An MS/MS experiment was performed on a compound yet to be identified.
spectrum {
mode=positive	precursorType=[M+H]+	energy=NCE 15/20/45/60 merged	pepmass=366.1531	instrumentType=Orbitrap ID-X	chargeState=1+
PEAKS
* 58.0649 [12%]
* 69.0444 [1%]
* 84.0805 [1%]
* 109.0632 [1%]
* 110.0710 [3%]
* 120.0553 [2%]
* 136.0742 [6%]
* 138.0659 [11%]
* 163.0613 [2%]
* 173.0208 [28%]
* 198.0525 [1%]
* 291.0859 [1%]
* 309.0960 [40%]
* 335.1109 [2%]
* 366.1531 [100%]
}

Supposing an [M+H]+ ion, M works out to 366.1531 - 1.0073 = 365.1458 Da.
Formula: C17H18F3N5O, -1.4 ppm, RDBE 10 (one of 34 candidates at 5 ppm).
Can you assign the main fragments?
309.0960 C14H12F3N4O+, loss of C3H7N
173.0208 C8H4F3O+, loss of C9H15N5
136.0742 C6H8N4+, loss of C11H11F3NO
58.0649 C3H8N+, loss of C14H11F3N4O
Matched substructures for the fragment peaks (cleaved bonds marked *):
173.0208 *C(=O)c1ccc(C(F)(F)F)cc1
Result: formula C17H18F3N5O, SMILES CN1CCN(c2ncc(NC(=O)c3ccc(C(F)(F)F)cc3)cn2)CC1
Similar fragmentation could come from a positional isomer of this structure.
